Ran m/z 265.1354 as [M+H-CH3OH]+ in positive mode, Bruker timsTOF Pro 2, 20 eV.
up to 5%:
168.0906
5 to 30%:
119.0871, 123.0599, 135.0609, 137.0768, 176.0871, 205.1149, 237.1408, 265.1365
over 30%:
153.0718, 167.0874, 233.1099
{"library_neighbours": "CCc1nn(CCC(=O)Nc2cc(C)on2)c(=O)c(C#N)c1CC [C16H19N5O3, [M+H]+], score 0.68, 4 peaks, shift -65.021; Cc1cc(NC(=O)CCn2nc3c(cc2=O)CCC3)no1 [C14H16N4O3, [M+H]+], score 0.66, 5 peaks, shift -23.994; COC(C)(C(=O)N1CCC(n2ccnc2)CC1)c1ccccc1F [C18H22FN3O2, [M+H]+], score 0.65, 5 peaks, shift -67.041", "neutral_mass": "296.1536", "formula": "C15H21FN2O3", "fragments": "233.1099 C13H14FN2O+; 205.1149 C12H14FN2+; 153.0718 C9H10FO+", "smiles": "COC(CN1CCNC(=O)C1c1ccc(F)cc1C)OC"}
